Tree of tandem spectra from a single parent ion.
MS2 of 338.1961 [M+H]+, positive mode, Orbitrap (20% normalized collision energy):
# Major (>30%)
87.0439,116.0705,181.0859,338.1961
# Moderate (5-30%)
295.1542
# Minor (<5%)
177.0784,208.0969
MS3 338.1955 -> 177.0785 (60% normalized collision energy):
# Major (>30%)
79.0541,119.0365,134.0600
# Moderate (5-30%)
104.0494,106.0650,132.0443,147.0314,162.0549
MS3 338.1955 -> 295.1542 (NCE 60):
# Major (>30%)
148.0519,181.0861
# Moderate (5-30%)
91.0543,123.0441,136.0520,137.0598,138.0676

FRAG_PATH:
C18H28NO5+ -(C8H17O3)-> C10H11NO2+
C18H28NO5+ -(C2H5N)-> C16H23O5+
Formula:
C18H27NO5
2D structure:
COc1cc(C2NCCC3(OCCO3)C2(C)C)cc(OC)c1OC
Assigned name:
6,6-dimethyl-7-(3,4,5-trimethoxyphenyl)-1,4-dioxa-8-azaspiro[4.5]decane
